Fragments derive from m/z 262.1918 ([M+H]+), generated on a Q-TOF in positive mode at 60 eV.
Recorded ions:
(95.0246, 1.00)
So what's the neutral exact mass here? 261.1841
Which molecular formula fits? C15H23N3O
Fragment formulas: 95.0246 C4H3N2O+
In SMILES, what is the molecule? C1(C2N(C(=O)c3ccnn3C(C)C)CC2(C)C)CC1
